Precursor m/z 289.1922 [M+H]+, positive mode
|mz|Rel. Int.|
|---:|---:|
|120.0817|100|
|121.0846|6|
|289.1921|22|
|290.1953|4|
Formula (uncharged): C17H24N2O2
Peak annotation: 120.0817 C8H10N+
Write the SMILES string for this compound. C=CCOC1CCN(C(=O)CN(C)c2ccccc2)CC1
Proper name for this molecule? 2-[methyl(phenyl)amino]-1-[4-(prop-2-en-1-yloxy)piperidin-1-yl]ethan-1-one
Instrument: Bruker timsTOF Pro 2
Energy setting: 20 eV
